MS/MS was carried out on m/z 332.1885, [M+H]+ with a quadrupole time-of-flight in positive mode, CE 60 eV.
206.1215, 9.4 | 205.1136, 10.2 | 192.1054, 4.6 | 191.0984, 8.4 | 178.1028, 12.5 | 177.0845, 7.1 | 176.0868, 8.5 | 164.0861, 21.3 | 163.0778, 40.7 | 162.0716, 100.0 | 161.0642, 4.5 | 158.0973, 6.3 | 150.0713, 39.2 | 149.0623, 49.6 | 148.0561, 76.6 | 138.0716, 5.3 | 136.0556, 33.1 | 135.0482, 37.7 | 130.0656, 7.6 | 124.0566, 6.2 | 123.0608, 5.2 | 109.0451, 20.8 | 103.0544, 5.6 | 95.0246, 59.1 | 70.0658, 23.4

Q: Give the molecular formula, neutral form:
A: C17H22FN5O
Q: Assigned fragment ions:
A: 162.0716 C10H9FN+; 148.0561 C9H7FN+; 95.0246 C4H3N2O+
Q: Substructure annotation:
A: amide, tertiary amine, aniline nitrogen, benzene ring, piperazine, pyrazole, aryl fluoride
Q: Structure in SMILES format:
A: CC(NC(=O)c1cc[nH]n1)c1cc(F)ccc1N1CCN(C)CC1
Q: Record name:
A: N-{1-[5-fluoro-2-(4-methylpiperazin-1-yl)phenyl]ethyl}-1H-pyrazole-3-carboxamide
